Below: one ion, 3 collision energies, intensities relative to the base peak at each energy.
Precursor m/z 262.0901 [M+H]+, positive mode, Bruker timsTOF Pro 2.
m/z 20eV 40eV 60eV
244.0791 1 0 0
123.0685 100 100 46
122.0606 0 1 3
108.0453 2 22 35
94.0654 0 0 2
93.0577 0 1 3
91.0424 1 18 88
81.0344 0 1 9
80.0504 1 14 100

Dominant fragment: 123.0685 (C7H9NO+) at low energy, 80.0504 (C5H6N+) at high energy.
1. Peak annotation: 123.0685 C7H9NO+; 108.0453 C6H6NO+; 91.0424 C6H5N+; 80.0504 C5H6N+
2. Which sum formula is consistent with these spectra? C14H15NO2S
3. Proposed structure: COc1cccc(CS(=O)c2ccc(C)cc2)n1
4. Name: 2-methoxy-6-[(4-methylbenzenesulfinyl)methyl]pyridine
